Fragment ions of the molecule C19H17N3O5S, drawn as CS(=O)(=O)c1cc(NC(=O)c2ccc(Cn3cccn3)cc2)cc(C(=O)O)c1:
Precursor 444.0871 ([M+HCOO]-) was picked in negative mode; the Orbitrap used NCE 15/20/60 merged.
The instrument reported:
- above 30% of base peak: 398.0811
- 5-30%: 67.0296; 78.9854; 90.0344; 170.0275; 274.0979; 275.1059; 354.0913
